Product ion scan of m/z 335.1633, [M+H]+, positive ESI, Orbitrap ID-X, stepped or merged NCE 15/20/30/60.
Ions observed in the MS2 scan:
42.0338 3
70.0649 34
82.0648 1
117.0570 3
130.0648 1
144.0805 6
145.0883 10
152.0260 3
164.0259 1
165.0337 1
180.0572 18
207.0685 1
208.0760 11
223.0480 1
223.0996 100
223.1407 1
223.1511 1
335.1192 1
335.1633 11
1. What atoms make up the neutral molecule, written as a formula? C17H23ClN4O
2. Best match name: 1-(5-chloro-2-methylphenyl)-4-{[3-(propan-2-yl)-1,2,4-oxadiazol-5-yl]methyl}piperazine
3. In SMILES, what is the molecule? Cc1ccc(Cl)cc1N1CCN(Cc2nc(C(C)C)no2)CC1
